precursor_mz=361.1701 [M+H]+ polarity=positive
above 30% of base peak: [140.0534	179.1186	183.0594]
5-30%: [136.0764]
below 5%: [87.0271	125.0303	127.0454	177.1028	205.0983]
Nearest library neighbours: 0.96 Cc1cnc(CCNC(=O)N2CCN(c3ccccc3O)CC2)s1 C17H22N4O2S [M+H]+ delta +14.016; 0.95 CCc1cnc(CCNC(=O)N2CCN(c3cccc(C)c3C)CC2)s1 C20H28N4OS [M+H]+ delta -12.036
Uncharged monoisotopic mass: 360.1620
Candidate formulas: C15H31ClFO4P (-1.2 ppm), C9H26FN8O2PS (+2.0 ppm), C18H24N4O2S (+2.3 ppm), C17H29ClN2O2S (-2.8 ppm), C21H26FO2P (-7.3 ppm); 73 CHNOPSFCl formulas within 10 ppm
So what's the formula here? C18H24N4O2S
Elucidated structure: CCc1cnc(CCNC(=O)N2CCN(c3ccccc3O)CC2)s1
MS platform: Bruker timsTOF Pro 2
Collision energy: 40 eV
CCS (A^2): 194.4
